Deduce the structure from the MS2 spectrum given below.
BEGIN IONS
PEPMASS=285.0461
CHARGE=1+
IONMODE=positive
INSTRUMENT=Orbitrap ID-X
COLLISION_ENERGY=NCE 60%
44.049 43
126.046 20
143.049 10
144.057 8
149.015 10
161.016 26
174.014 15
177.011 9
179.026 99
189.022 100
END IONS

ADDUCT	[M+H]+
FORMULA	C12H13ClN2O2S
SMILES	NCCNS(=O)(=O)c1cccc2c(Cl)cccc12
